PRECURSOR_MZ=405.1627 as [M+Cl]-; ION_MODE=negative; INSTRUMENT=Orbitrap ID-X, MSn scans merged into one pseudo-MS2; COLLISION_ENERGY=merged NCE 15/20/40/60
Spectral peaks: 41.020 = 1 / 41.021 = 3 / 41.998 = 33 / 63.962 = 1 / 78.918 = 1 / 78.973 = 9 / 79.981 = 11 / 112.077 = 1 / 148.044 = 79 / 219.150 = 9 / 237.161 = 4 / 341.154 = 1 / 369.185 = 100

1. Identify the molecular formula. C18H30N2O4S
2. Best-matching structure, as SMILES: O=C(NC1CCC(C(=O)NS(=O)(=O)CC2CCC2)CC1)C1CCCC1
3. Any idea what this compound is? N-cyclobutylmethanesulfonyl-4-cyclopentaneamidocyclohexane-1-carboxamide
